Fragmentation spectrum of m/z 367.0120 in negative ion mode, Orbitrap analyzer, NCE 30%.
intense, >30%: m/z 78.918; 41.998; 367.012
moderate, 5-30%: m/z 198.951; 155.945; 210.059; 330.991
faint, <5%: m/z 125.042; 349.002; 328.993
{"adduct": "[M-H]-", "formula": "C15H17BrN2O2S", "diagnostic_ions": "78.918 = bromide, 41.998 = cyanate", "smiles": "C(CO)C(CCNC(=O)c1cncc(Br)c1)c1cccs1"}
